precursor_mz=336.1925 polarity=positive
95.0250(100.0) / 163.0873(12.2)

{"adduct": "[M+H]+", "formula": "C17H25N3O4", "precursor_ion": "C17H26N3O4+", "fragments": "163.0873 C9H11N2O+, 95.0250 C4H3N2O+", "smiles": "O=C(O)CCN(C(=O)c1ccn(C2CCCC2)n1)C1CCOCC1", "instrument": "Bruker timsTOF Pro 2", "collision_energy": "60 eV", "ccs": "180.3"}
